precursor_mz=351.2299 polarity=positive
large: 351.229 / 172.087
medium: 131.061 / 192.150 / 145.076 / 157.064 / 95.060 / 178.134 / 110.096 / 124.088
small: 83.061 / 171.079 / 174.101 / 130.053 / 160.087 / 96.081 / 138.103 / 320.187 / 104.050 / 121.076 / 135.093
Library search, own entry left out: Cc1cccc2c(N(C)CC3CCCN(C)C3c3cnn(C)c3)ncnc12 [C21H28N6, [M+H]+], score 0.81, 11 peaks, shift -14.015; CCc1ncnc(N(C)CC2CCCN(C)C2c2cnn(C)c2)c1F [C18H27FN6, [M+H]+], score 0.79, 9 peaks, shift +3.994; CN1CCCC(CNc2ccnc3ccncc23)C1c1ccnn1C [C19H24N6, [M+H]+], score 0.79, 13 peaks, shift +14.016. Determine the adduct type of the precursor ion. [M+H]+. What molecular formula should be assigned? C20H26N6. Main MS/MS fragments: 192.150 C11H18N3+; 172.087 C10H10N3+; 157.064 C9H7N3+; 145.076 C9H9N2+; 131.061 C8H7N2+. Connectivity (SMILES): c1cc(C2C(CN(C)c3ccnc4ccncc34)CCCN2C)n(C)n1. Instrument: Bruker timsTOF Pro 2. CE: stepped 20/40/60 eV. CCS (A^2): 180.8.
